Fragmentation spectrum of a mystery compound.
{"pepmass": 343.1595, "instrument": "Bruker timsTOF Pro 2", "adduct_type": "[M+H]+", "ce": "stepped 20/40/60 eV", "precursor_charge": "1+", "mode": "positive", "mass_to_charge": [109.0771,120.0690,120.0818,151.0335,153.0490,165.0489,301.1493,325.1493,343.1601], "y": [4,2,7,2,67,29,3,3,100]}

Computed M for [M+H]+: 343.1595 - 1.0073 = 342.1522
Accurate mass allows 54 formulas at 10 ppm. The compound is C18H22N4OS (+2.3 ppm, 10 rings plus double bonds).
Candidate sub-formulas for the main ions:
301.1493 C16H21N4S+, loss of ketene (C2H2O)
165.0489 C8H9N2S+, loss of C10H14N2O
153.0490 C7H9N2S+, loss of C11H14N2O
120.0818 C8H10N+, loss of C10H13N3OS
Taken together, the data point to N-(4-{2-[({2,6-dimethylimidazo[2,1-b][1,3]thiazol-5-yl}methyl)amino]ethyl}phenyl)acetamide (C18H22N4OS; CC(=O)Nc1ccc(CCNCc2c(C)nc3sc(C)cn23)cc1).
